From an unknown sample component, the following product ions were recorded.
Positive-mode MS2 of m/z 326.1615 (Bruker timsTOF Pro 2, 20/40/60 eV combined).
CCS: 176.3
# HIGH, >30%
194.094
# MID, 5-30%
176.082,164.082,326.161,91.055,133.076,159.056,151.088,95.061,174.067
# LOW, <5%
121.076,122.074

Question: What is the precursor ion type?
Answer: [M+H]+
Question: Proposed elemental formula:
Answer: C17H19N5O2
Question: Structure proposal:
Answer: o1nc(-c2ccc(C)cc2)nc1NC1CCOC1c1nccn1C
